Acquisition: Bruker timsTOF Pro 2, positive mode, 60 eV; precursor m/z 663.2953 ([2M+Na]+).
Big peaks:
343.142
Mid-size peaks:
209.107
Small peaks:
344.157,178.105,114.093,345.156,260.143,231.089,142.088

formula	C20H20N2O2
groups	amide, alcohol, benzene ring, indole
smiles	O=C(Nc1c(-c2ccccc2)[nH]c2ccccc12)C(O)C1CCC1
name	2-cyclobutyl-2-hydroxy-N-(2-phenyl-1H-indol-3-yl)acetamide
